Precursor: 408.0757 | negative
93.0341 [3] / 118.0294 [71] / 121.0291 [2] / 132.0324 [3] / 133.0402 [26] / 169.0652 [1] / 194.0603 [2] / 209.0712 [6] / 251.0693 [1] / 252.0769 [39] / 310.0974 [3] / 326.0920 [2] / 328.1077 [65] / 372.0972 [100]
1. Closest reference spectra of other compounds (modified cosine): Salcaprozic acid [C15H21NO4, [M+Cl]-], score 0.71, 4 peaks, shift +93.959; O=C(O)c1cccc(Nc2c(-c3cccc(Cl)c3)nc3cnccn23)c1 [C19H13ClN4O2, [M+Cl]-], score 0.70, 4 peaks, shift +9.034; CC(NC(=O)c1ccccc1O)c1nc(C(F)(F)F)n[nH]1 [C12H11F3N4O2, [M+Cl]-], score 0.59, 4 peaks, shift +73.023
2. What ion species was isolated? [M+Cl]-
3. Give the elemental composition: C21H15N3O4
4. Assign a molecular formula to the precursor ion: C21H15ClN3O4-
5. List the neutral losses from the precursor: ClH (hydrogen chloride) to 372.0972
6. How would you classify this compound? Organoheterocyclic compounds > Azoles > Triazoles
7. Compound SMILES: O=C(O)c1ccc(-n2nc(-c3ccccc3O)nc2-c2ccccc2O)cc1
8. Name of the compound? Deferasirox
9. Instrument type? Orbitrap ID-X, MSn scans merged into one pseudo-MS2
10. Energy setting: merged NCE 15/20/40/60
